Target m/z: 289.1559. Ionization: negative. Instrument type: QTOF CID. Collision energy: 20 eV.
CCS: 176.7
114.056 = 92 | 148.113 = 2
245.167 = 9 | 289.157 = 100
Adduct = [M-H]-
Neutral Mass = 290.1630
Candidate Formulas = C16H22N2O3 (+0.5 ppm), C9H22N8OS (-1.9 ppm), C14H21F3N2O (+8.9 ppm); 15 CHNOPSFCl formulas within 10 ppm
Formula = C16H22N2O3
Fragments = 245.167 C15H21N2O-, 114.056 C5H8NO2-
Smiles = CCN(C)C(C(=O)N1CCC(C(=O)O)C1)c1ccccc1
